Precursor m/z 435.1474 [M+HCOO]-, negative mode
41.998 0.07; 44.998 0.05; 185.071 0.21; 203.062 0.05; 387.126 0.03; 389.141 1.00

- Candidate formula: C22H19FN4O2
- Deduce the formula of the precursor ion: C23H20FN4O4-
- Please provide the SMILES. O=C(Cn1cnc(-c2ccc(F)cc2)cc1=O)NCCc1c[nH]c2ccccc12
- Instrument: Orbitrap ID-X
- Energy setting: NCE 20%
